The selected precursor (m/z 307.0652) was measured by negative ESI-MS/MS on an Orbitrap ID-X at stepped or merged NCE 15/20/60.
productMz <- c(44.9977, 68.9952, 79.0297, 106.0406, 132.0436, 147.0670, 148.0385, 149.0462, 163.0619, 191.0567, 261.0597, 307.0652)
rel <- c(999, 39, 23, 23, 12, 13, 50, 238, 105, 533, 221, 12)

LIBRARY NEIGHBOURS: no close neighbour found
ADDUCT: [M+HCOO]-
NEUTRAL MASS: 262.0678
FORMULA: C9H9F3N4O2
FRAGMENTS: 261.0597 C9H8F3N4O2-, 191.0567 C8H7N4O2-, 163.0619 C7H7N4O-, 149.0462 C6H5N4O-, 68.9952 CF3-
NEUTRAL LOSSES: CH2O2 (formic acid from the adduct) to 261.0597
SMILES: Cn1ncc2c(=O)n(CC(O)C(F)(F)F)cnc21
NAME: 1-methyl-5-(3,3,3-trifluoro-2-hydroxypropyl)-1H,4H,5H-pyrazolo[3,4-d]pyrimidin-4-one
